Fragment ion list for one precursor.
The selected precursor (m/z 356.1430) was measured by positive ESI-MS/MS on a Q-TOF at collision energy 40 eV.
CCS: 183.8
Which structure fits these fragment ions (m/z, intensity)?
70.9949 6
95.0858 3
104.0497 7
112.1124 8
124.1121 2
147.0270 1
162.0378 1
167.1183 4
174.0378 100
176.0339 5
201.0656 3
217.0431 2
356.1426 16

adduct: [M+H]+
formula: C19H21N3O2S
smiles: CC1CCCCC12NC(=O)N(Cc1csc(-c3ccccc3)n1)C2=O
